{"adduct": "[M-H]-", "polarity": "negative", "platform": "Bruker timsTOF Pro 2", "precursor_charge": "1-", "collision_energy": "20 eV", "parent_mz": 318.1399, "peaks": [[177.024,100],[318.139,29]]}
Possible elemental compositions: C7H23ClFN9S (+0.7 ppm), C15H21N5OS (+1.6 ppm), C12H25N5OS2 (-9.0 ppm); 31 CHNOPSFCl formulas within 10 ppm
Candidate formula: C15H21N5OS
What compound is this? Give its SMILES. CCC(CC)(CC)NC(=O)Nc1nnc(-c2ccccn2)s1
